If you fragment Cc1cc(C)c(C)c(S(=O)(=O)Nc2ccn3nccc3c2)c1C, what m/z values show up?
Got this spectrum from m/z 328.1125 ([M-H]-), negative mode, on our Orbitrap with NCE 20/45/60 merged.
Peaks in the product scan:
strong (>30%): 131.0482 [C7H5N3-] 328.1125 [C17H18N3O2S-]
medium (5-30%): 130.0405 [C7H4N3-] 132.0560 [C7H6N3-] 264.1497
weak (<5%): 195.0100 [C7H5N3O2S-] 223.1233
